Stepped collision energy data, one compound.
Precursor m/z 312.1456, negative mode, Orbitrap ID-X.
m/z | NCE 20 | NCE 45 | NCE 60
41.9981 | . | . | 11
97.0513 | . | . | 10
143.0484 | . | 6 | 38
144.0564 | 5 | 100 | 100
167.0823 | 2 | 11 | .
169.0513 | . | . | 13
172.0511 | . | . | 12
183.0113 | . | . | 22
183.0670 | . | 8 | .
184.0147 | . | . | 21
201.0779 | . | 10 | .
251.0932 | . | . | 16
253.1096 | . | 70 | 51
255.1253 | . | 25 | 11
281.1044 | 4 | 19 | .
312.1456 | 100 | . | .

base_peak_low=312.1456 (C16H18N5O2-); base_peak_high=144.0564 (C8H6N3-)
adduct: [M-H]-
fragments: 281.1044 C15H13N4O2-, 255.1253 C14H15N4O-, 253.1096 C14H13N4O-, 251.0932 C14H11N4O-, 201.0779 C10H9N4O-, 172.0511 C9H6N3O-, 169.0513 C9H5N4-, 167.0823 C8H11N2O2-
formula: C16H19N5O2
smiles: CNC(=O)C1CCCCN1C(=O)c1cccc(-c2ncn[nH]2)c1
